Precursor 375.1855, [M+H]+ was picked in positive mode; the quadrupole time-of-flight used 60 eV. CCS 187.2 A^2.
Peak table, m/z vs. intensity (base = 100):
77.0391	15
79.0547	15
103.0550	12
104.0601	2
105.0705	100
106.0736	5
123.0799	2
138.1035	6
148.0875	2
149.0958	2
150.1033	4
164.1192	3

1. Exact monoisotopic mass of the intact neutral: 374.1776
2. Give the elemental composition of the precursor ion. C19H27N4O2S+
3. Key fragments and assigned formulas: 105.0705 C8H9+; 79.0547 C6H7+; 77.0391 C6H5+
4. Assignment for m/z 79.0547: C6H7+
5. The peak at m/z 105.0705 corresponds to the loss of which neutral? C11H18N4O2S
6. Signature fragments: 77.0391 = phenyl
7. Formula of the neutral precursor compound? C19H26N4O2S
8. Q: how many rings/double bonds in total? 9
9. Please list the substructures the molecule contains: aniline nitrogen; sulfonamide; benzene ring; piperazine; pyrimidine
10. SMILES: Cc1cccc(CS(=O)(=O)N2CCN(c3nccc(C(C)C)n3)CC2)c1
